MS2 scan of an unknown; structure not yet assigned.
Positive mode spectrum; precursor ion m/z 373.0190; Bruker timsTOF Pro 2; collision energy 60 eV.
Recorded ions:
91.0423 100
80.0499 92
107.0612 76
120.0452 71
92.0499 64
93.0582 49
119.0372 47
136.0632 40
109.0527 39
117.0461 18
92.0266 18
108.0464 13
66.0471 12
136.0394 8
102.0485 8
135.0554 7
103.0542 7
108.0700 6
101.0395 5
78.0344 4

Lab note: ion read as [M+H]+, so M = 373.0190 - 1.0073 = 372.0117 Da.
At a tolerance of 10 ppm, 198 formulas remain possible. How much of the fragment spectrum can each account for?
C13H13ClN4O3S2 -0.1 ppm, 100%
C10H9Cl2F3N6O2 +0.3 ppm, 100%
C12H13N4O4PS2 +0.4 ppm, 100%
C18H7ClF2N2O3 +1.1 ppm, 100%
C15H14Cl2N2O3S +4.0 ppm, 100%
Coverage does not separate C15H14Cl2N2O3S from C13H13ClN4O3S2; the formula is C15H14Cl2N2O3S (+4.0 ppm, RDBE 9).
Here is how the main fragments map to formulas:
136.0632 C7H8N2O+, loss of C8H7Cl2O2S
135.0554 C7H7N2O+, loss of C8H8Cl2O2S
120.0452 C7H6NO+, loss of C8H9Cl2NO2S
107.0612 C6H7N2+, loss of C9H8Cl2O3S
93.0582 C6H7N+, loss of C9H8Cl2NO3S
92.0499 C6H6N+, loss of C9H9Cl2NO3S
91.0423 C6H5N+, loss of C9H10Cl2NO3S
Here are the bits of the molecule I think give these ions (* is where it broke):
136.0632 *Nc1cccc(C(N)=O)c1
135.0554 *Nc1cccc(C(N)=O)c1
120.0452 *c1cccc(C(N)=O)c1
93.0582 *Nc1cccc(*)c1
Solution: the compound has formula C15H14Cl2N2O3S and SMILES Cc1cc(Cl)c(C)c(S(=O)(=O)Nc2cccc(C(N)=O)c2)c1Cl.
